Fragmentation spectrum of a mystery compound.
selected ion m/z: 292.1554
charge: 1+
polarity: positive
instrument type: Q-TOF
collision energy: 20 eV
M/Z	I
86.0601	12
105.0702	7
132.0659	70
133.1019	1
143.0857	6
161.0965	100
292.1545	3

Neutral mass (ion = [M+H]+): 292.1554 - 1.0073 = 291.1481 Da.
Only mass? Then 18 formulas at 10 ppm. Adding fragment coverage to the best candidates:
C16H21NO4 +3.7 ppm, 100%
C14H18FN5O -4.9 ppm, 64%
C10H22N5O3P +7.2 ppm, 100%
C9H18FN7O3 +9.0 ppm, 99%
Rather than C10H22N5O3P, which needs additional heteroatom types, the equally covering C16H21NO4 is selected (+3.7 ppm, RDBE 7).
MS2 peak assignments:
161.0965 C11H13O+, loss of C5H9NO3
143.0857 C11H11+, loss of C5H11NO4
132.0659 C5H10NO3+, loss of C11H12O
105.0702 C8H9+, loss of C8H13NO4
86.0601 C4H8NO+, loss of C12H14O3
Assign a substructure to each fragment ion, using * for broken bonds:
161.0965 *C(=O)CCCc1ccc(C)cc1
132.0659 *N1CCOCC1C(=O)O
105.0702 *Cc1ccc(C)cc1
86.0601 *C1COCCN1*
With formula C16H21NO4, the structure that explains the spectrum is C(=O)(O)C1COCCN1C(=O)CCCc1ccc(C)cc1.
